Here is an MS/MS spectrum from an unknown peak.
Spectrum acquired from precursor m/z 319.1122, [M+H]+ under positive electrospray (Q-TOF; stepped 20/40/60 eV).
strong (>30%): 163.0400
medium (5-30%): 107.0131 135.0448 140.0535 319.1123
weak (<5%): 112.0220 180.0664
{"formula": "C16H18N2O3S", "smiles": "CCC(NC(=O)c1ccc2c(c1)OCCO2)c1nc(C)cs1", "name": "N-[1-(4-methyl-1,3-thiazol-2-yl)propyl]-2,3-dihydro-1,4-benzodioxine-6-carboxamide"}
